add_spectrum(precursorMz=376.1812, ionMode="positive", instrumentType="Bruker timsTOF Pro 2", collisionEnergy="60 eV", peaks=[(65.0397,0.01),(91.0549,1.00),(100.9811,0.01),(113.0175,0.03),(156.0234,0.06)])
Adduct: [M+H]+. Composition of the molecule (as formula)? C18H25N5O2S. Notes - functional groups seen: alcohol; tertiary amine; urea; benzene ring; piperidine. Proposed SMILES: CCc1nnc(NC(=O)NC2CN(Cc3ccccc3)CCC2CO)s1. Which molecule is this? 1-[1-benzyl-4-(hydroxymethyl)piperidin-3-yl]-3-(5-ethyl-1,3,4-thiadiazol-2-yl)urea.
